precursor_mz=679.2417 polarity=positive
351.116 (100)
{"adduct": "[2M+Na]+", "neutral_mass": "328.1259", "formula": "C13H15F3N6O", "instrument": "Bruker timsTOF Pro 2", "collision_energy": "20/40/60 eV combined", "ccs": "255.6"}
